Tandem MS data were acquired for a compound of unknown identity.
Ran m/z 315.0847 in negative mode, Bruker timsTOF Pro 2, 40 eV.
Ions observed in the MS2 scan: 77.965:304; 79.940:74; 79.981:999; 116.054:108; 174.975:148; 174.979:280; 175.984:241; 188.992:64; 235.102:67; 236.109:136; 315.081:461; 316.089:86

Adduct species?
[M-H]-
Which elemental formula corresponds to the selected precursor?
C13H19N2O3S2-
Major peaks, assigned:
175.984 C5H6NO2S2-; 79.981 H2NO2S-; 77.965 NO2S-
The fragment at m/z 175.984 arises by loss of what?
C8H13NO
Best-fit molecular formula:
C13H20N2O3S2
Which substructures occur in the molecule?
amide; sulfonamide; thiophene
Assigned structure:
Cc1sc(C(=O)N(CC(C)C)C2CC2)cc1S(N)(=O)=O
